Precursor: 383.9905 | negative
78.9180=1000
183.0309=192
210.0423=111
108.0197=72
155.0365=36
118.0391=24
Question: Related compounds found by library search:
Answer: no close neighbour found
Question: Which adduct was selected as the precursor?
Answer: [M-H]-
Question: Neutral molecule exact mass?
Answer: 384.9975
Question: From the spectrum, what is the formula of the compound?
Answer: C16H9BrFN5O
Question: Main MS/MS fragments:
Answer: 210.0423 C10H4N5O-; 183.0309 C9H3N4O-; 155.0365 C8H3N4-; 108.0197 C4H2N3O-; 78.9180 Br-
Question: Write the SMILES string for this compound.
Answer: N#Cc1cccnc1-n1cc(NC(=O)c2ccc(F)cc2Br)cn1
Question: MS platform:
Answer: Bruker timsTOF Pro 2
Question: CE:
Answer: 40 eV
Question: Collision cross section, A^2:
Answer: 182.0
